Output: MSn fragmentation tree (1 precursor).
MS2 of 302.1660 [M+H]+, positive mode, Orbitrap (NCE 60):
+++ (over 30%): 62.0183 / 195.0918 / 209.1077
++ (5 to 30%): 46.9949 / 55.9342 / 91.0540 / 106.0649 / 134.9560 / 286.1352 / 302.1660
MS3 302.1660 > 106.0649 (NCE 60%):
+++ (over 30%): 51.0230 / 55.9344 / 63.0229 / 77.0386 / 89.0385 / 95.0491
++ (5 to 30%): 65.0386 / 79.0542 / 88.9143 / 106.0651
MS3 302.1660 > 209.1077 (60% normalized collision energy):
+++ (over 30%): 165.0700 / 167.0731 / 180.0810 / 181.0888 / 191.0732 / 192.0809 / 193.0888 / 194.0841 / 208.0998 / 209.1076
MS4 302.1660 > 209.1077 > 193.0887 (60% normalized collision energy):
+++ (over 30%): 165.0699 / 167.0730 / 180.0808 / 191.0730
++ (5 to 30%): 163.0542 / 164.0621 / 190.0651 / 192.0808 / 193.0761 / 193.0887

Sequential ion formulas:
C20H20N3+ -(C6H7N)-> C14H13N2+ -(H2N)-> C14H11N+
Predicted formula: C20H19N3. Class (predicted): Benzene and substituted derivatives / Diphenylmethanes. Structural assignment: CC1=CC(=C(c2ccc(N)cc2)c2ccc(N)cc2)C=CC1=N. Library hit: 4-[(4-Aminophenyl)(4-iminocyclohexa-2,5-dien-1-ylidene)methyl]-2-methylaniline.
